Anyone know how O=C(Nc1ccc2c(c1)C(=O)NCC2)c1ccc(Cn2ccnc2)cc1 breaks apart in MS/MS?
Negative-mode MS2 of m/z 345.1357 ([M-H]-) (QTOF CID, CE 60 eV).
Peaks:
67.031 100; 90.048 16; 132.045 50; 155.061 14; 156.070 63; 161.072 10; 162.057 7; 185.034 7;
187.051 65; 277.098 35; 278.106 19
CCS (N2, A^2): 195.3
